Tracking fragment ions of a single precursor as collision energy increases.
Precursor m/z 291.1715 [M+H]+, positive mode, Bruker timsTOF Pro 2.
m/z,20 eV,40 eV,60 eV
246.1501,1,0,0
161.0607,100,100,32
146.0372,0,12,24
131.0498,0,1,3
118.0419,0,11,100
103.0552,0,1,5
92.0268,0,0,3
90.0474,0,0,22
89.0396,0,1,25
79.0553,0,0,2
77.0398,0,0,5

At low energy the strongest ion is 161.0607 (C10H9O2+), but at high energy 118.0419 (C8H6O+) outgrows it.
fragments	161.0607 C10H9O2+; 146.0372 C9H6O2+; 118.0419 C8H6O+; 90.0474 C7H6+; 89.0396 C7H5+
formula	C16H22N2O3
smiles	COc1cccc2cc(CNC(C(N)=O)C(C)(C)C)oc12
